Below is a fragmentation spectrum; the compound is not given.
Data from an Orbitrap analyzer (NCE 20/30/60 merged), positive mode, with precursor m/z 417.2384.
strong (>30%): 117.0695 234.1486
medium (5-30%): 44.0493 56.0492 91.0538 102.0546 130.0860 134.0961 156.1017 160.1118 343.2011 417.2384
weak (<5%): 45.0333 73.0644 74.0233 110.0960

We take [M+H]+, so the intact neutral weighs 417.2384 - 1.0073 = 416.2311 Da.
Neutral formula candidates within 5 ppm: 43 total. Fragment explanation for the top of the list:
C23H32N2O5 0.0 ppm, 100%
C16H32N8O3S -1.6 ppm, 100%
C18H33ClN6O3 +2.1 ppm, 100%
Equal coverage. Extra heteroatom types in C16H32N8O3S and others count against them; C23H32N2O5 stands (0.0 ppm, RDBE 9).
Peak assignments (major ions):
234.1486 C14H20NO2+, loss of C9H13NO3
130.0860 C6H12NO2+, loss of C17H21NO3
117.0695 C9H9+, loss of C14H24N2O5
91.0538 C7H7+, loss of C16H26N2O5; benzyl/tropylium
56.0492 C3H6N+, loss of C20H27NO5
Pieces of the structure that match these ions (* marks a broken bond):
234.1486 *C(C)NC(CCc1ccccc1)C(=O)OCC
117.0695 *C(*)CCc1ccccc1
91.0538 *Cc1ccccc1
Solution: Ramipril (Altace) (C23H32N2O5), SMILES CCOC(=O)C(CCc1ccccc1)NC(C)C(=O)N1C(C(=O)O)CC2CCCC21.
